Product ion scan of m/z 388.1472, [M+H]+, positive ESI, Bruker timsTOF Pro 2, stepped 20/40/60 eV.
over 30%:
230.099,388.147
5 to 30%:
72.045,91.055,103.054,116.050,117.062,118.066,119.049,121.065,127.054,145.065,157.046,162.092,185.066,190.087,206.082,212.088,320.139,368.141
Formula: C20H19F2N3O3
Smiles: N#Cc1cccc(CNC(=O)N2CCOC(c3cccc(OC(F)F)c3)C2)c1
